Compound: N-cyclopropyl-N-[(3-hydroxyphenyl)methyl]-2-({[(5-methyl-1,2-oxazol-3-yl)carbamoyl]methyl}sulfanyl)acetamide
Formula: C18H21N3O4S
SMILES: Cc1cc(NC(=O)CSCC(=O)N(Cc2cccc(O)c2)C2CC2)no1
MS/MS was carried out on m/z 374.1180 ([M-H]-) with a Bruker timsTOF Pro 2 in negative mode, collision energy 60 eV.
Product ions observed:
S [> 30 %]: 159.033 [C9H5NO2-] | M [5–30 %]: 160.075, 158.025, 145.031 [C9H5O2-], 144.045, 131.039 [C8H5NO-], 97.041 [C4H5N2O-], 96.032 | W [≤ 5 %]: 160.081 [C7H14NOS-], 158.037, 147.045 [C9H7O2-], 146.037, 133.066 [C9H9O-], 119.050 [C8H7O-], 107.052, 82.030 [C4H4NO-]
